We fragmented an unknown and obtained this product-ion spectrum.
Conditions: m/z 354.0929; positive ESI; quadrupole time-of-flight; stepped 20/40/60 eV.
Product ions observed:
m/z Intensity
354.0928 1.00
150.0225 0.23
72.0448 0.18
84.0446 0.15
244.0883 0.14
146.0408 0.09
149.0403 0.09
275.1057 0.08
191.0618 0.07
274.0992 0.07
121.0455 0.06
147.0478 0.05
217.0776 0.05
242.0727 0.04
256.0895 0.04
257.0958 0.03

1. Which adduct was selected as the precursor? [M+H]+
2. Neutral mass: 353.0846
3. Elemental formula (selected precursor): C15H17FN3O4S+
4. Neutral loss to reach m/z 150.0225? C11H9FN2O
5. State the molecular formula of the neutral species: C15H16FN3O4S
6. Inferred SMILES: CS(=O)(=O)N1CCOC(c2nnc(C=Cc3ccc(F)cc3)o2)C1
